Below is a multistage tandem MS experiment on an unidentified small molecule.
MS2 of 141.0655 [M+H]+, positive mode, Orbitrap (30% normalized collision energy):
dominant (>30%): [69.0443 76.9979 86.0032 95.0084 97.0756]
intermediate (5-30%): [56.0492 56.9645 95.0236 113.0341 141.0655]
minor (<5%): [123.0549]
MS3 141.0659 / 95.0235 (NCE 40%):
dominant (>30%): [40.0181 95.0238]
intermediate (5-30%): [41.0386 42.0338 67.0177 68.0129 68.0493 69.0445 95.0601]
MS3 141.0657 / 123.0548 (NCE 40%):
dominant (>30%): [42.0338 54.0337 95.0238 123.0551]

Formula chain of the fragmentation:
C6H9N2O2+, minus C2H6O gives C4H3N2O+
C6H9N2O2+, minus H2O gives C6H7N2O+
1. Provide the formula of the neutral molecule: C6H8N2O2
2. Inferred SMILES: CCn1cc(C(=O)O)cn1
